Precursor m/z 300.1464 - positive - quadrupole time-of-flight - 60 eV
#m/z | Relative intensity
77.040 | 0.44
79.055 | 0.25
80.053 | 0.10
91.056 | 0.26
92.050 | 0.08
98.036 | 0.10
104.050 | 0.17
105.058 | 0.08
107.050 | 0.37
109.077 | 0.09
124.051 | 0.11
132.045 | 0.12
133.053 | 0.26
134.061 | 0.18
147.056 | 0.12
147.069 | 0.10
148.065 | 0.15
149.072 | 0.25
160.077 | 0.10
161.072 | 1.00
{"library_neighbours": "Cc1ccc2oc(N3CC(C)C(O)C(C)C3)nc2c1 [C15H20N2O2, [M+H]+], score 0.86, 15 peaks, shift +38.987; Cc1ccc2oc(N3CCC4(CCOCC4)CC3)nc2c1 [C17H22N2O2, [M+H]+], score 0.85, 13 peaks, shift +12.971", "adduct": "[M+H]+", "formula": "C15H17N5O2", "precursor_ion": "C15H18N5O2+", "fragments": "161.072 C9H9N2O+, 133.053 C6H5N4+, 77.040 C6H5+", "smiles": "Cc1ccc2oc(N3CCC(c4nc(=O)[nH][nH]4)CC3)nc2c1"}
